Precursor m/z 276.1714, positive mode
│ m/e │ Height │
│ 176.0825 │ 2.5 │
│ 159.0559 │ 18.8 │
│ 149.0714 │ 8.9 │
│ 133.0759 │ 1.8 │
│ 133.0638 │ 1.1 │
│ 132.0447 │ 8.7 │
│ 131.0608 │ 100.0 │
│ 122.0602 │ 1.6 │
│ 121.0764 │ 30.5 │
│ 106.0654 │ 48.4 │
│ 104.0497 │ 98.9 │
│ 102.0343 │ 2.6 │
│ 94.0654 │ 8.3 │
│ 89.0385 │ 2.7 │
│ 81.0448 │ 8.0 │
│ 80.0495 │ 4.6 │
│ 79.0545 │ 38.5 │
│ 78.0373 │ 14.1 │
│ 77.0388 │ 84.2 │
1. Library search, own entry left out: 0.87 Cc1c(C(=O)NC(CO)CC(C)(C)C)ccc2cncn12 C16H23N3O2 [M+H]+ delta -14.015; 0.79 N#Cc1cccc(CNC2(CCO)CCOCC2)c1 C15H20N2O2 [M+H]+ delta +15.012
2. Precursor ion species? [M+H]+
3. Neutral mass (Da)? 275.1634
4. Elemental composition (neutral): C15H21N3O2
5. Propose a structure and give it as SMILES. CCC(C)(CCO)NC(=O)c1ccc2cncn2c1C
6. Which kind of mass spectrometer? Bruker timsTOF Pro 2
7. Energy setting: 60 eV
8. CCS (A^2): 170.9
